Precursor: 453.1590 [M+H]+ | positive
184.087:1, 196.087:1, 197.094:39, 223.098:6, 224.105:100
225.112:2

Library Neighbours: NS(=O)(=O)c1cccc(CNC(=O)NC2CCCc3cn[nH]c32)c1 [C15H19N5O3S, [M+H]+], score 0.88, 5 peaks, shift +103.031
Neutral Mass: 452.1518
Candidate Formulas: C26H21ClN6 (+0.2 ppm), C23H24N4O4S (-0.2 ppm), C24H25FN4S2 (+2.8 ppm); 135 CHNOPSFCl formulas within 5 ppm
Formula: C23H24N4O4S
Fragments: 223.098 C13H11N4+
Class: Imidazoles
Smiles: C(C)Oc1cc(OCC)ccc1S(=O)(=O)Nc1ccc(-c2cn3ccc(C)nc3n2)cc1
Instrument: Orbitrap ID-X
Collision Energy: NCE 60%
